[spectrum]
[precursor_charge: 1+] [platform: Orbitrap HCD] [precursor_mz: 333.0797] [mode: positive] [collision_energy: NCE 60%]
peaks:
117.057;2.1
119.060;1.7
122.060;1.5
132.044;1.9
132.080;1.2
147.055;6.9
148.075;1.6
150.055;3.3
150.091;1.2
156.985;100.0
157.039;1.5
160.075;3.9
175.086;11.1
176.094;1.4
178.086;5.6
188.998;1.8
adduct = [M+H]+
neutral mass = 332.0728
precursor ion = C17H15ClFN2O2+
fragments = 175.086 C10H11N2O+, 160.075 C10H10NO+, 156.985 C7H3ClFO+, 147.055 C8H7N2O+
formula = C17H14ClFN2O2
rdbe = 11
groups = amide, lactam, benzene ring, aryl fluoride, aryl chloride
smiles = CCN1C(=O)Cc2cc(NC(=O)c3c(F)cccc3Cl)ccc21
